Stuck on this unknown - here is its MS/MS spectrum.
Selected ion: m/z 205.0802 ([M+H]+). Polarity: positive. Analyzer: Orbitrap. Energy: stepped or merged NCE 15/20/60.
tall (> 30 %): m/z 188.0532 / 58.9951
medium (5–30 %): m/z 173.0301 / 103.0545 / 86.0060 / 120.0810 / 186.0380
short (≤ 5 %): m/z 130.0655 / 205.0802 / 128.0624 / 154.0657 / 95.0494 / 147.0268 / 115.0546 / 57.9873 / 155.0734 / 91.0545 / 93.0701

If [M+H]+ is correct, the neutral compound is 205.0802 - 1.0073 = 204.0729 Da.
Searched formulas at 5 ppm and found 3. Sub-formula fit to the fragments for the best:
C8H13FN2OS -1.7 ppm, 30%
C5H11F3N2O3 +3.7 ppm, 55%
C11H12N2S +3.9 ppm, 99%
C5H11F3N2O3 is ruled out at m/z 86.0060, a fragment that C11H12N2S explains as C3H4NS+.
Note: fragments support C11H12N2S best. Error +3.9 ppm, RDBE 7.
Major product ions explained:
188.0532 C11H10NS+, loss of ammonia (H3N)
120.0810 C8H10N+, loss of C3H3NS
103.0545 C8H7+, loss of C3H6N2S
86.0060 C3H4NS+, loss of C8H9N
Explained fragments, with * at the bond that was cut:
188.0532 *C(Cc1ccccc1)c1nccs1
120.0810 *C(N)Cc1ccccc1
103.0545 *C(*)Cc1ccccc1
86.0060 *c1nccs1
This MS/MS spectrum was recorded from NC(Cc1ccccc1)c1nccs1, which has the formula C11H12N2S.
